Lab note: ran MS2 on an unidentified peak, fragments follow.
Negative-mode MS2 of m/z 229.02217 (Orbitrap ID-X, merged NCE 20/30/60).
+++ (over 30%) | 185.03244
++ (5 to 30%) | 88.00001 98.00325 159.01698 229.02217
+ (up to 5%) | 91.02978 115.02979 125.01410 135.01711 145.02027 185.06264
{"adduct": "[M-H]-", "formula": "C9H5F3N2O2", "smiles": "O=C(O)c1ccn2cc(C(F)(F)F)nc2c1"}
